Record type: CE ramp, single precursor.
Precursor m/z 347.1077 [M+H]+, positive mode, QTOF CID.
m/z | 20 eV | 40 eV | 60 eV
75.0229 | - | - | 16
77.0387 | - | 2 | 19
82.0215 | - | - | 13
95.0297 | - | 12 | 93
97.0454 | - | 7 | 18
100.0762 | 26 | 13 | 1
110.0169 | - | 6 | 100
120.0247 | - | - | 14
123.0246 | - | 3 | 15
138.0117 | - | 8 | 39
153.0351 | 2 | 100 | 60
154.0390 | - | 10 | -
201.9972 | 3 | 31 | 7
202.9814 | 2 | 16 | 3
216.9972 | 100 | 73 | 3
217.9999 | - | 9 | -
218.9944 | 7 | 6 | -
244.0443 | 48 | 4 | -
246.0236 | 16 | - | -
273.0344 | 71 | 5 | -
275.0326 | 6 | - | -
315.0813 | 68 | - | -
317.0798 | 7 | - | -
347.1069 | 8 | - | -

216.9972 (C8H6FO4S+) rules the low-energy spectrum, and 110.0169 (C6H3FO+) rules the high-energy one.
What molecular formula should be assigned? C14H19FN2O5S. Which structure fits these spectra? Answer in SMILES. COC(=O)c1ccc(F)cc1S(=O)(=O)N(C)CC(=O)NC(C)C.
